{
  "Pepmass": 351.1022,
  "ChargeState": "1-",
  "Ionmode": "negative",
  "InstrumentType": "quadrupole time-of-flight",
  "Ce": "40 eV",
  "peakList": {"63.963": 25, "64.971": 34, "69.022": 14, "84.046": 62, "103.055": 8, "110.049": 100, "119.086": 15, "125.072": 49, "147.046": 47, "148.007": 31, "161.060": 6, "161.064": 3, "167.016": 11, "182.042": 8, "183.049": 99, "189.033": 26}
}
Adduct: [M-H]-
Formula: C16H20N2O5S
Groups: carboxylic acid; sulfonamide; benzene ring
Smiles: Cc1noc(C)c1N(C)S(=O)(=O)c1cc(C(=O)O)ccc1C(C)C
